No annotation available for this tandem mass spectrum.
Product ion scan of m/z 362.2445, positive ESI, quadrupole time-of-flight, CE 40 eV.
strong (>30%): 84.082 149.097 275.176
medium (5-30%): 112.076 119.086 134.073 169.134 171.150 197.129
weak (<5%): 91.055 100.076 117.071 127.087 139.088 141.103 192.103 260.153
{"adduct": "[M+H]+", "formula": "C20H31N3O3", "smiles": "COc1ccc(C)cc1CCNC(=O)N1CCCC1CN1CCOCC1"}
